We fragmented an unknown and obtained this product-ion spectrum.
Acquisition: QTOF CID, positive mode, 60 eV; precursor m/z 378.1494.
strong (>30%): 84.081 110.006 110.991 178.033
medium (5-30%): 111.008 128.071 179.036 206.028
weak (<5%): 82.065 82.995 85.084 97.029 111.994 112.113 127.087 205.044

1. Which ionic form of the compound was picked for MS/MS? [M+H]+
2. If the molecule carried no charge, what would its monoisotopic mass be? 377.1409
3. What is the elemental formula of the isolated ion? C18H24N3O4S+
4. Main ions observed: 206.028 C10H8NO2S+, 205.044 C10H9N2OS+, 178.033 C9H8NOS+, 128.071 C6H10NO2+, 84.081 C5H10N+
5. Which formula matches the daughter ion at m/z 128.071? C6H10NO2+
6. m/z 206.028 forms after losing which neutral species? C8H16N2O2
7. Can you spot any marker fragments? 84.081 = tetrahydropyridinium (piperidine type)
8. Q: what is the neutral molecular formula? C18H23N3O4S
9. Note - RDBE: 9
10. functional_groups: amide, carbamate, piperidine, thiophene
11. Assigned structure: CCOC(=O)N1CCC(NC(=O)Cc2nc(-c3cccs3)oc2C)CC1
